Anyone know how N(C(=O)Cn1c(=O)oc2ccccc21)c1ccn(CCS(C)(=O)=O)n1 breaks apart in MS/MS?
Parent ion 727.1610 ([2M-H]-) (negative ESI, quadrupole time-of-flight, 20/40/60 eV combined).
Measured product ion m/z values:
108.020 333
120.045 41
148.040 120
257.068 437
363.077 999
Ion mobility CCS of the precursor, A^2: 248.4
